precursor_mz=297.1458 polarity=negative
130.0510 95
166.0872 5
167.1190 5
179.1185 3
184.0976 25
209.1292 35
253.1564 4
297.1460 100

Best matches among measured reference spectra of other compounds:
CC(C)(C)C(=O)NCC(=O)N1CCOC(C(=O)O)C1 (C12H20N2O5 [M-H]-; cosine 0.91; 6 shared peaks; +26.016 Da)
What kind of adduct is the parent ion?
[M-H]-
Which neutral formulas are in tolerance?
C13H28FO2PS (-0.3 ppm), C14H22N2O5 (+0.7 ppm), C9H23ClN6O3 (+3.6 ppm), C12H27O6P (-4.9 ppm), C12H19FN6O2 (-7.6 ppm); 27 CHNOPSFCl formulas within 10 ppm
Formula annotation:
C14H22N2O5
Proposed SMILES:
OC(=O)C1CN(C(=O)C(NC(C)=O)C2CCCC2)CCO1
Identity:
4-(2-cyclopentyl-2-acetamidoacetyl)morpholine-2-carboxylic acid
Instrument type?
Bruker timsTOF Pro 2
Energy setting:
20 eV
CCS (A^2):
169.1
